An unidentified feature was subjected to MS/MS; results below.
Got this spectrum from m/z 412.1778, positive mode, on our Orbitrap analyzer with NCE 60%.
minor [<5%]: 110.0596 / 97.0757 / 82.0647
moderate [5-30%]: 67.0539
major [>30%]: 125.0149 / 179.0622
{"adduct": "[M+H]+", "formula": "C23H26ClN3O2", "smiles": "Cc1cc(C)n(C(CNC(=O)C2(c3ccc(Cl)cc3)CCCC2)c2ccco2)n1"}
